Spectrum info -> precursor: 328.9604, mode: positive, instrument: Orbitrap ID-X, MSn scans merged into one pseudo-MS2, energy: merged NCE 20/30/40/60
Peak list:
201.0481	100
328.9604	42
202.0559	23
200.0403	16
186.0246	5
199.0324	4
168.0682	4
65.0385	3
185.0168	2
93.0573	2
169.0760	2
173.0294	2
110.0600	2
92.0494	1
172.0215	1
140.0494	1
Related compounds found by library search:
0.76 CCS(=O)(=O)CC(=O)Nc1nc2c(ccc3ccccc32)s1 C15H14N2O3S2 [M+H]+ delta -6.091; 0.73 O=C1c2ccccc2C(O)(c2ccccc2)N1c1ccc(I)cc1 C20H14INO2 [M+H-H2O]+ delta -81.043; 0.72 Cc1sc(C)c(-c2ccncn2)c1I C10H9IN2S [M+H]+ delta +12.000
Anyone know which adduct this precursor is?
[M+H]+
Enter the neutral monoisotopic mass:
327.9531
Which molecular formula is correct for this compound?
C11H9IN2S
In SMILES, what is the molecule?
Cc1ccc(Sc2ncccc2I)nc1
Identify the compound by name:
3-iodo-2-pyridinyl 5-methyl-2-pyridinyl sulfide
